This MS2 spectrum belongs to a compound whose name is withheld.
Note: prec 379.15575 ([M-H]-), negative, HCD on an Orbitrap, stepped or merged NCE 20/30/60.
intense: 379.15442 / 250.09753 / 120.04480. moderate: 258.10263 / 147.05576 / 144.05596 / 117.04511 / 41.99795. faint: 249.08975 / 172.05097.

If [M-H]- is correct, the neutral compound is 379.15575 + 1.0073 = 380.1630 Da.
Within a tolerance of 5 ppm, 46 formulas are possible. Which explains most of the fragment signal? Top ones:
C14H18F2N10O -0.8 ppm, 100%
C24H20N4O -1.8 ppm, 100%
C10H25N10O2PS +2.6 ppm, 99%
C11H19F3N10O2 -3.8 ppm, 98%
Candidate C24H20N4O preferred (-1.8 ppm, RDBE 17); candidates such as C14H18F2N10O achieve the same coverage only with more heteroatom kinds.
Formulas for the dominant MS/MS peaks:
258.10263 C17H12N3-, loss of C7H7NO
250.09753 C15H12N3O-, loss of C9H7N
144.05596 C8H6N3-, loss of C16H13NO
120.04480 C7H6NO-, loss of C17H13N3
117.04511 C7H5N2-, loss of C17H14N2O
41.99795 CNO-, loss of C23H19N3; cyanate
Bond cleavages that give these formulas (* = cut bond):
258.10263 *C(Cc1c[nH]c2ccccc12)c1nc2ccccc2[nH]1
250.09753 *C(NC(=O)c1ccccc1)c1nc2ccccc2[nH]1
144.05596 *NC(*)c1nc2ccccc2[nH]1
120.04480 *NC(=O)c1ccccc1
ID: O=C(NC(Cc1c[nH]c2ccccc12)c1nc2ccccc2[nH]1)c1ccccc1  FORMULA: C24H20N4O
